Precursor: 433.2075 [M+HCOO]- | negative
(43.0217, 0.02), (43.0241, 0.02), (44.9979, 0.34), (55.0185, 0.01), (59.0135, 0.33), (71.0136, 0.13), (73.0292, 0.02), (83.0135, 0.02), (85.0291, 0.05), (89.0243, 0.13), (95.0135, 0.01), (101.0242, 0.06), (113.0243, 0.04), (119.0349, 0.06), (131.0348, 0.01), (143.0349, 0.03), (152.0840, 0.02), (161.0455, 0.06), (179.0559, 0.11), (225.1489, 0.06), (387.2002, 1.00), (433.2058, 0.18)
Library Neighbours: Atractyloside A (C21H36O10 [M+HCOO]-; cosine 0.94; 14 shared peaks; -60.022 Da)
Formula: C19H32O8
Precursor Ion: C20H33O10-
Fragments: 387.2002 C19H31O8-; 59.0135 C2H3O2-; 44.9979 CHO2-
Class: Fatty acyl glycosides
Np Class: Terpenoids > Apocarotenoids
Smiles: C1C(=O)C=C(C)C(O)(CCC(C)OC2OC(CO)C(O)C(O)C2O)C1(C)C
Name: icariside B5
Reported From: Sarcandra glabra, Camellia sinensis
Instrument: Orbitrap ID-X
Collision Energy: NCE 15/20/60 merged
